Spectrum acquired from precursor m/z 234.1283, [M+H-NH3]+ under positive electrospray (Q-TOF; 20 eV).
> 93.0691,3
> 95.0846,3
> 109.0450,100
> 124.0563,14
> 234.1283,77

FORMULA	C14H19FN2O
SMILES	NC(=O)C1CCCCC1NCc1ccccc1F
